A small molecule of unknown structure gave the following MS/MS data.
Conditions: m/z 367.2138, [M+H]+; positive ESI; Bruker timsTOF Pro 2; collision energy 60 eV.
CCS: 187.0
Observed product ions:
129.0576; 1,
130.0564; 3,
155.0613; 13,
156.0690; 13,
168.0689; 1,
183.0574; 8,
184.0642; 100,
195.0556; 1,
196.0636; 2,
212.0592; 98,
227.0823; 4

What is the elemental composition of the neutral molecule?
C21H26N4O2
Which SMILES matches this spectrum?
COc1ccccc1Nc1ncccc1C(=O)N1CCCN(C2CC2)CC1
What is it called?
3-(4-cyclopropyl-1,4-diazepane-1-carbonyl)-N-(2-methoxyphenyl)pyridin-2-amine
